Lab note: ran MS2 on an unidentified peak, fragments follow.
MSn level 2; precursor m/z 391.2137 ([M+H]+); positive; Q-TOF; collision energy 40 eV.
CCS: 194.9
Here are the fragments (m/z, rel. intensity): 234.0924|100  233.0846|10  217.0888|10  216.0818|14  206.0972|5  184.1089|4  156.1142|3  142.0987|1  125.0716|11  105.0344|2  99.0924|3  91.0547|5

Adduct [M+H]+ -> M = 391.2137 - 1.0073 = 390.2064 Da
10 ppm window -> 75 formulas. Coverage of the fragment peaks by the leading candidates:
C23H26N4O2 +2.2 ppm, 100%
C19H31FO7 +2.7 ppm, 91%
C15H30N6O4S +3.8 ppm, 97%
Fragment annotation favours C23H26N4O2, with a +2.2 ppm error and RDBE of 13.
Fragment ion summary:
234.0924 C16H12NO+, loss of C7H15N3O
217.0888 C16H11N+, loss of C7H16N3O2
216.0818 C16H10N+, loss of C7H17N3O2
206.0972 C15H12N+, loss of C8H15N3O2
184.1089 C8H14N3O2+, loss of C15H13N
125.0716 C6H9N2O+, loss of C17H18N2O
91.0547 C7H7+, loss of C16H20N4O2; benzyl/tropylium
Fragment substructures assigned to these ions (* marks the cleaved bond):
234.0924 *C(=O)c1cc2ccccc2n1Cc1ccccc1
206.0972 *c1cc2ccccc2n1Cc1ccccc1
184.1089 *C(=O)N1CCN(CC(=O)NC)CC1
91.0547 *Cc1ccccc1
All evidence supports C23H26N4O2 with the connectivity CNC(=O)CN1CCN(C(=O)c2cc3ccccc3n2Cc2ccccc2)CC1.
